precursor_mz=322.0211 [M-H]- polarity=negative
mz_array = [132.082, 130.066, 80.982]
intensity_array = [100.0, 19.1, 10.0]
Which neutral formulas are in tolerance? C17H10ClN3S (-0.1 ppm), C14H13NO4S2 (-0.7 ppm), C8H10ClF4N3O4 (-3.8 ppm), C9H14ClF3NO4P (-5.4 ppm), C12H12F3NO2S2 (+6.9 ppm); 80 CHNOPSFCl formulas within 10 ppm
State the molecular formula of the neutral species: C14H13NO4S2
Annotated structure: CC1CN(S(=O)(=O)c2cc(C(=O)O)cs2)c2ccccc21
Instrument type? Bruker timsTOF Pro 2
CE: 40 eV
CCS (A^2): 172.2
